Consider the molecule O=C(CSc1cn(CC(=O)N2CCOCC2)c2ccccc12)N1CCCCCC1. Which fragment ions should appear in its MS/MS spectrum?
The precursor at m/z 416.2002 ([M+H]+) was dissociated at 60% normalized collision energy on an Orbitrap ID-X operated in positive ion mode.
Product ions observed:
55.054/5%, 76.021/3%, 84.081/5%, 98.096/33%, 100.076/3%, 100.112/58%, 126.091/4%, 130.067/9%, 162.037/100%, 174.037/9%, 202.032/8%, 275.085/3%
